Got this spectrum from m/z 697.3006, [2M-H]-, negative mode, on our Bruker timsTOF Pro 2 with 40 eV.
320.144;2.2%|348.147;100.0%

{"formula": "C19H19N5O2"}
